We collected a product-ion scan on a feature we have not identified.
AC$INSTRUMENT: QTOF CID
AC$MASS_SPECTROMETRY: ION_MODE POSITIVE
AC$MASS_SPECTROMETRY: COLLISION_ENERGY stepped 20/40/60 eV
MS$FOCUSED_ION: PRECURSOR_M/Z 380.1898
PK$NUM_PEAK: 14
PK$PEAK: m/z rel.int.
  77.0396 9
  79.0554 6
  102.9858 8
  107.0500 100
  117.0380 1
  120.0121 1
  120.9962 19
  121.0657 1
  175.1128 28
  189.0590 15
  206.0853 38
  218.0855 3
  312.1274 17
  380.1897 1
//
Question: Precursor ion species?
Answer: [M+H]+
Question: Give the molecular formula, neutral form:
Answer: C20H29NO4S
Question: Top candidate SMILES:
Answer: O=C(CCS(=O)(=O)C1CCCC1)NCc1ccccc1OC1CCCC1
